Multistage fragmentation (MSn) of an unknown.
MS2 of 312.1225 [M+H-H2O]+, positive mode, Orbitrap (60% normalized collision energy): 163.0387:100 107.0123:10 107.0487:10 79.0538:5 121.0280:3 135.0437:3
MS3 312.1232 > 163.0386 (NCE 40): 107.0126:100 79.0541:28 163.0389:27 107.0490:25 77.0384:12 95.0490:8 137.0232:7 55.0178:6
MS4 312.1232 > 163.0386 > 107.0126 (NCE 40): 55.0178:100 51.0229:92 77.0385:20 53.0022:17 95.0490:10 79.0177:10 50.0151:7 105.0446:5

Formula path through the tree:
C18H18NO4+ -(C9H11NO)-> C9H7O3+ -(C3H4O)-> C6H3O2+
{"formula": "C18H19NO5", "smiles": "c1ccc(C(=O)NCC2(O)CCCc3occc32)c2c1OCCO2"}
